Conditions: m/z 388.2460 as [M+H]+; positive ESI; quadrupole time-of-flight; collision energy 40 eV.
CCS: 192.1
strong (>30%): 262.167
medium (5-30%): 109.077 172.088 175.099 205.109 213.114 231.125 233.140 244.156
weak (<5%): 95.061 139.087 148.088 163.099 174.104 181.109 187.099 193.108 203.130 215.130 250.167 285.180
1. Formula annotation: C19H29N7O2
2. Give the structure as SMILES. CNC(=O)c1nc(C)c(C)c(N2CCC(NCc3c(C)cnn3COC)C2)n1
